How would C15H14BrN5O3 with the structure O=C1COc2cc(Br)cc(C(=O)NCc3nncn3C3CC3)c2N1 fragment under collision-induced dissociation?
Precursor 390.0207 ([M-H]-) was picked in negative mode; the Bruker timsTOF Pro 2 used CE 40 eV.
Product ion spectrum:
Ion m/z	Abundance	Annotation
78.919	0.28	Br-
195.940	0.09	C7H3BrNO-
197.956	1.00	C7H5BrNO-
225.951	0.87	C8H5BrNO2-
238.947	0.03	C8H4BrN2O2-
362.026	0.08	C14H13BrN5O2-
390.022	0.31	C15H13BrN5O3-
Collision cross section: 177.9
